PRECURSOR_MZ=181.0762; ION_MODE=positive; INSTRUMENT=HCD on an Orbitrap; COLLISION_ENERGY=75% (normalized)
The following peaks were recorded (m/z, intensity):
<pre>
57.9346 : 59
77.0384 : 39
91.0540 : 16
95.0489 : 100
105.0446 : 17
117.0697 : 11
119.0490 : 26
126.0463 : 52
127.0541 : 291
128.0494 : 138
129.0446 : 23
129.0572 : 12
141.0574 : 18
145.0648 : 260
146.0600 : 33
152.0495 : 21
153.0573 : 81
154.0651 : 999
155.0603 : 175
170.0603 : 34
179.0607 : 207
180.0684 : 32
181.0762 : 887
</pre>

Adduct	[M+H]+
Formula	C12H8N2
Fragments	180.0684 C12H8N2+, 77.0384 C6H5+
Diagnostic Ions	77.0384 = phenyl
Class	Phenanthrolines
Groups	benzene ring; pyridine
Name	1,10-phenanthroline
Smiles	c1cnc2c(c1)ccc1cccnc12
